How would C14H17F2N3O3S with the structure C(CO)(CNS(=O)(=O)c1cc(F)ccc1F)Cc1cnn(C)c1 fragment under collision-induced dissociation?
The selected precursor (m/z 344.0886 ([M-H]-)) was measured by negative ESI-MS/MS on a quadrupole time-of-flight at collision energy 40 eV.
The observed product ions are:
INTENSE: 113.020 [C6H3F2-] 128.031 158.992 174.987 191.994 [C6H4F2NO2S-]
MODERATE: 77.965 [NO2S-] 81.045 [C4H5N2-] 93.014 [C6H2F-] 95.029 [C6H4F-] 111.025 129.015 137.071 [C7H9N2O-]
Collision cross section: 186.0
